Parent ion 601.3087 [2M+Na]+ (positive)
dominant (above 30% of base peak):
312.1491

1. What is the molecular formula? C16H20FN3O
2. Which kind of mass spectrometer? Bruker timsTOF Pro 2
3. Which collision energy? 40 eV
4. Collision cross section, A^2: 248.9
